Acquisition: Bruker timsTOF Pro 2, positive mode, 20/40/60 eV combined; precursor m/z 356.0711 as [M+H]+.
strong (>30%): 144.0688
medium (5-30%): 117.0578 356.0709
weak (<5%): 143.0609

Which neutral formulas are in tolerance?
C9H17F4N3O3S2 (-2.6 ppm), C17H13N3O4S (+3.2 ppm), C12H19FNO6PS (-4.6 ppm), C10H10FN9O3S (+7.6 ppm); 118 CHNOPSFCl formulas within 10 ppm
Neutral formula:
C17H13N3O4S
Does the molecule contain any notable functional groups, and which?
aniline nitrogen; sulfonamide; benzene ring; pyridine
Structure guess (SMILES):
Cn1c(=O)oc2cc(S(=O)(=O)Nc3cccc4cccnc34)ccc21
